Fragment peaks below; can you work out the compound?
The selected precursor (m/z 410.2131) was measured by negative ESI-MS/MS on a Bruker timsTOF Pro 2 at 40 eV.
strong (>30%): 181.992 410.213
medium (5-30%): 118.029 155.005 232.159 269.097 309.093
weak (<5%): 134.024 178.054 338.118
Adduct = [M-H]-
Formula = C20H33N3O4S
Smiles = CCCN(CCC)CC(=O)Nc1ccc(S(=O)(=O)N2CC(C)OC(C)C2)cc1
